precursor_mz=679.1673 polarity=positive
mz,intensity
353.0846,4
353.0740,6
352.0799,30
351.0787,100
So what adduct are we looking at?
[2M+Na]+
Neutral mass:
328.0882
Based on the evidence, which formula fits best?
C17H16N2O3S
Instrument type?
Bruker timsTOF Pro 2
Which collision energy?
20/40/60 eV combined
CCS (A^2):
272.0
